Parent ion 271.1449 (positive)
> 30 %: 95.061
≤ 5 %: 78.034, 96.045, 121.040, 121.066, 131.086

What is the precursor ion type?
[M+H]+
Exact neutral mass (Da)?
270.1368
Formula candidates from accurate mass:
C11H21F3N2S (-0.5 ppm), C13H19FN2O3 (-1.3 ppm), C16H18N2O2 (+2.9 ppm); 19 CHNOPSFCl formulas within 10 ppm
Molecular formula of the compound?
C16H18N2O2
Write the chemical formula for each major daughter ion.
95.061 C5H7N2+; 78.034 C5H4N+
Anyone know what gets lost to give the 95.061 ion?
C11H12O2
Report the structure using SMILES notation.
Cc1ccc(OCCCC(=O)Nc2ccncc2)cc1
Instrument:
Bruker timsTOF Pro 2
Which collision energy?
40 eV
CCS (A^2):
167.0
